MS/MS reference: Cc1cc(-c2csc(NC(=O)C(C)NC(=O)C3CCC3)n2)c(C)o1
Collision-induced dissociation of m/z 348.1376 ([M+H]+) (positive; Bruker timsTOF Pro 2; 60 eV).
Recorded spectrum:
77.0385	18	C6H5+
91.0543	33
93.0571	21	C6H7N+
94.0653	57	C6H8N+
108.0801	21	C7H10N+
111.0264	51
118.0655	22	C8H8N+
150.0371	20	C8H8NS+
151.0327	33	C7H7N2S+
152.0403	100	C7H8N2S+
153.0482	38	C7H9N2S+
195.0582	19	C9H11N2OS+
CCS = 188.4
